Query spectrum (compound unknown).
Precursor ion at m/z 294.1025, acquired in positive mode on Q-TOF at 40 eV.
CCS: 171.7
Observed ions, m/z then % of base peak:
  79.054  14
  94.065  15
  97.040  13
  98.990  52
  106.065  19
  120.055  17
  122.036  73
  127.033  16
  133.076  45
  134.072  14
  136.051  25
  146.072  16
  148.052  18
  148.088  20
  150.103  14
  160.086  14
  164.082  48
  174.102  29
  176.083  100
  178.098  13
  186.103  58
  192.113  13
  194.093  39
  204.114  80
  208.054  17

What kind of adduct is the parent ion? [M+H]+
Formula, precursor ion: C12H16N5O2S+
Fragment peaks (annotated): 194.093 C9H12N3O2+, 176.083 C9H10N3O+, 164.082 C8H10N3O+, 148.088 C8H10N3+, 136.051 C6H6N3O+, 133.076 C8H9N2+, 122.036 C5H4N3O+, 106.065 C7H8N+
If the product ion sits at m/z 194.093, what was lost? C3H4N2S
Elemental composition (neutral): C12H15N5O2S
What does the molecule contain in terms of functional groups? amide, pyrazole
So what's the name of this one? 4-methyl-N-[5-(oxan-4-yl)-1H-pyrazol-3-yl]-1,2,3-thiadiazole-5-carboxamide
What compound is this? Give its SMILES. Cc1nnsc1C(=O)Nc1cc(C2CCOCC2)[nH]n1
